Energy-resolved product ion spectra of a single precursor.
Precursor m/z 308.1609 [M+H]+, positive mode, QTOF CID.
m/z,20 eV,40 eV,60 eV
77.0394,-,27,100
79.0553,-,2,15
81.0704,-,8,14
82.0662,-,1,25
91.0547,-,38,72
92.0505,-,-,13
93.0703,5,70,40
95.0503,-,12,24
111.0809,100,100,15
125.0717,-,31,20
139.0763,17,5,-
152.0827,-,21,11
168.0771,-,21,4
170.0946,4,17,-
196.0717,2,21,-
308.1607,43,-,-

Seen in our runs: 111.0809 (C7H11O+) tops the low-energy scan, 77.0394 (C6H5+) tops the high-energy scan.
Assigned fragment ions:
196.0717 C8H10N3O3+, 168.0771 C7H10N3O2+, 152.0827 C7H10N3O+, 139.0763 C8H11O2+, 125.0717 C6H9N2O+, 111.0809 C7H11O+, 95.0503 C6H7O+, 93.0703 C7H9+
Identify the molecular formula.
C15H21N3O4
Annotation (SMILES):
CC1(C(=O)N2CCC(c3n[nH]c(=O)o3)CC2)CC2CCC1O2
